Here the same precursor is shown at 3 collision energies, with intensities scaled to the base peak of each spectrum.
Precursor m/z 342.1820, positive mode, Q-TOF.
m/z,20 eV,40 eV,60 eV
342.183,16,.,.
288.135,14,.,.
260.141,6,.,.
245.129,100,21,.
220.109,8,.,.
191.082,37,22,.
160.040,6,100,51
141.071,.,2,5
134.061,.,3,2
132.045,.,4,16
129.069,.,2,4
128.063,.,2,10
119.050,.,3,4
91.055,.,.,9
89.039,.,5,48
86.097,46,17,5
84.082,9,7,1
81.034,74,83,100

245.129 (C14H17N2O2+) rules the low-energy spectrum, and 81.034 (C5H5O+) rules the high-energy one.
Adduct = [M+H]+
Fragments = 288.135 C15H18N3O3+; 245.129 C14H17N2O2+; 191.082 C10H11N2O2+; 160.040 C9H6NO2+; 132.045 C8H6NO+; 89.039 C7H5+; 86.097 C5H12N+; 81.034 C5H5O+
Formula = C19H23N3O3
Smiles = CN(C(=O)NCc1cccc(C(=O)NCc2ccco2)c1)C1CCC1
